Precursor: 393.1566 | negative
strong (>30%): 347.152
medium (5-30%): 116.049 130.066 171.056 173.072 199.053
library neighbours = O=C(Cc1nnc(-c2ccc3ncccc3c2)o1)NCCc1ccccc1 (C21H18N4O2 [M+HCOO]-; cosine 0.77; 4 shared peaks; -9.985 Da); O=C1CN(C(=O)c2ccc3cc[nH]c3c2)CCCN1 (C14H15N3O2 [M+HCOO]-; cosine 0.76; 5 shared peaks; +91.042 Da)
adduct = [M+HCOO]-
neutral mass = 348.1586
candidate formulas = C20H20N4O2 (-0.7 ppm), C14H26Cl2N6 (-3.5 ppm), C13H17FN10O (+3.8 ppm), C16H29Cl2F3 (-4.1 ppm); 57 CHNOPSFCl formulas within 10 ppm
formula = C20H20N4O2
fragments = 347.152 C20H19N4O2-, 199.053 C11H7N2O2-, 173.072 C10H9N2O-, 171.056 C10H7N2O-, 130.066 C9H8N-, 116.049 C8H6N-
smiles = NC(=O)c1cn(CC(=O)N2CCCC2c2cccnc2)c2ccccc12
name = 1-{2-oxo-2-[2-(pyridin-3-yl)pyrrolidin-1-yl]ethyl}-1H-indole-3-carboxamide
instrument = Bruker timsTOF Pro 2
collision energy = 20/40/60 eV combined
ccs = 182.3
